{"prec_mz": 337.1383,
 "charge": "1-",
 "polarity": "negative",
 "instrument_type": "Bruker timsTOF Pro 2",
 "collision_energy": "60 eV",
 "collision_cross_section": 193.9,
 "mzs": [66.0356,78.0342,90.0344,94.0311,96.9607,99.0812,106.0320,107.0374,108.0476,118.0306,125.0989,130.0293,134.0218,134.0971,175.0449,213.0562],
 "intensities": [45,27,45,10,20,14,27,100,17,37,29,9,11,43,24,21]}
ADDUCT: [M-H]-
FORMULA: C17H20F2N2O3
SMILES: CC(C)(C)c1cnc(CCC(=O)Nc2ccc(OC(F)F)cc2)o1
NAME: 3-(5-tert-butyl-1,3-oxazol-2-yl)-N-[4-(difluoromethoxy)phenyl]propanamide
